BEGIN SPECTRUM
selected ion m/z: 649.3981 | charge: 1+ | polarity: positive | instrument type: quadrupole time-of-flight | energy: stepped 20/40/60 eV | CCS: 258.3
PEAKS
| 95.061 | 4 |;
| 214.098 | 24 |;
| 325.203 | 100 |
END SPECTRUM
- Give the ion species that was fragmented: [2M+H]+
- Neutral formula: C19H24N4O
- Which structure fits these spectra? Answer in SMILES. Cn1cc(CNc2ccc(C(=O)N3CC4CCCC4C3)cc2)cn1
